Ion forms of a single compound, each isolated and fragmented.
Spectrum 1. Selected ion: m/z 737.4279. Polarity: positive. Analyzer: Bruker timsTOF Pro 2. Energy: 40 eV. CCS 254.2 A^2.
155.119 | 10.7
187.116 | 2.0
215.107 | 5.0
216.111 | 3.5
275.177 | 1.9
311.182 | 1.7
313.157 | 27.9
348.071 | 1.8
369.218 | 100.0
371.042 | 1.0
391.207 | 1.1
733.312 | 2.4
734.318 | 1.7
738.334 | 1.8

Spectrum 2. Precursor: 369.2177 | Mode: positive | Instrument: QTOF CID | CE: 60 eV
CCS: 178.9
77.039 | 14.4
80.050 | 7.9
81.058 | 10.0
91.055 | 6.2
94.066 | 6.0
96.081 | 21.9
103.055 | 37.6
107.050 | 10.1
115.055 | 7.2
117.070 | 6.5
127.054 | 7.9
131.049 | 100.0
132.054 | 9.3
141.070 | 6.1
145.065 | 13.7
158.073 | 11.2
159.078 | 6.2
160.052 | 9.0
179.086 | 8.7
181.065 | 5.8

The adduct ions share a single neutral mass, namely 368.2103 from 737.4279 as [2M+H]+; 368.2104 from 369.2177 as [M+H]+.
FORMULA: C22H28N2O3
FRAGMENTS: from the [M+H]+ precursor, 145.065 C10H9O+, 131.049 C9H7O+, 103.055 C8H7+, 96.081 C6H10N+, 77.039 C6H5+
SMILES: Cc1noc(C)c1C(C)CNC(=O)C1CC12CC(C)(C)Oc1ccccc12
